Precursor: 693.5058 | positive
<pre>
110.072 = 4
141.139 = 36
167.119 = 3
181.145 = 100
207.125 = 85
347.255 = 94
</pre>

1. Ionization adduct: [2M+H]+
2. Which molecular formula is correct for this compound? C18H30N6O
3. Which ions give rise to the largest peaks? 347.255 C18H31N6O+, 207.125 C10H15N4O+, 181.145 C9H17N4+
4. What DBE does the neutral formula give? 7
5. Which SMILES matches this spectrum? CC(C)C(NC(=O)NC1CCN(C2CC2)CC1)c1nnc2n1CCC2
6. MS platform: Bruker timsTOF Pro 2
7. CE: 40 eV
8. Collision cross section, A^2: 271.5
